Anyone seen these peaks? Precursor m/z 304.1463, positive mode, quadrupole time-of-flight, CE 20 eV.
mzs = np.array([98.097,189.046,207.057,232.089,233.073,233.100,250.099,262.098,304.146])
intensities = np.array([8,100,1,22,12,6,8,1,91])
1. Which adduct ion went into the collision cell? [M+H]+
2. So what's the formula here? C16H18FN3O2
3. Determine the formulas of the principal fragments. 250.099 C12H13FN3O2+; 233.073 C12H10FN2O2+; 232.089 C12H11FN3O+; 189.046 C10H6FN2O+; 98.097 C6H12N+
4. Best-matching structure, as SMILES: CCC1CN(C(=O)c2ccn(-c3ccc(F)cc3)n2)CCO1
